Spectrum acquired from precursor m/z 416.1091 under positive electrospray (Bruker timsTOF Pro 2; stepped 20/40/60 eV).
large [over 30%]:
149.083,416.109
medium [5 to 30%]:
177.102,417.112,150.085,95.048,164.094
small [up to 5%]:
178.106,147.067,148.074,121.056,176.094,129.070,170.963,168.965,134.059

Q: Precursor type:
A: [M+H]+
Q: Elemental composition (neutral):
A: C19H22BrN5O
Q: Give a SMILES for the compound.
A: CCc1nnc2ccc(NCC3(c4cccc(Br)c4)CCOCC3)nn12
